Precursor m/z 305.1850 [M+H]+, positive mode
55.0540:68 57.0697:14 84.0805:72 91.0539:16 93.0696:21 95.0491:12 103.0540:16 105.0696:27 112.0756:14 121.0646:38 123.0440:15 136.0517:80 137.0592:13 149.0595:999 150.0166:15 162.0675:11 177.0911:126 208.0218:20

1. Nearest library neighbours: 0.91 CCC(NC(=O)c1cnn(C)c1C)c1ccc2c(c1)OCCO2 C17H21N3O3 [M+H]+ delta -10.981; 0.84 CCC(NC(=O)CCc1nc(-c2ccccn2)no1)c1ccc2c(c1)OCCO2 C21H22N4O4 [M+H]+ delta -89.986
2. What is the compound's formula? C17H24N2O3
3. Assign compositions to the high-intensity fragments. 177.0911 C11H13O2+; 149.0595 C9H9O2+; 136.0517 C8H8O2+; 84.0805 C5H10N+; 55.0540 C4H7+
4. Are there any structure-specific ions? 84.0805 = tetrahydropyridinium (piperidine type)
5. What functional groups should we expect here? amide, secondary amine, benzene ring, piperidine
6. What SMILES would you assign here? CCC(NC(=O)C1CCCNC1)c1ccc2c(c1)OCCO2
7. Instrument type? Orbitrap ID-X
8. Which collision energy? NCE 60%
